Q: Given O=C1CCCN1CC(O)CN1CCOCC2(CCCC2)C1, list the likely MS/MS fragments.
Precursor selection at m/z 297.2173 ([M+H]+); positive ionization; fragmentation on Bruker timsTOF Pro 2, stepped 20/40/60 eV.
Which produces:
297.218  1.00 (C16H29N2O3+)
142.087  0.59 (C7H12NO2+)
98.060  0.35 (C5H8NO+)
194.154  0.12 (C12H20NO+)
70.066  0.05 (C4H8N+)
124.076  0.03 (C7H10NO+)
86.061  0.03 (C4H8NO+)
100.076  0.03 (C5H10NO+)
CCS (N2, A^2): 169.2
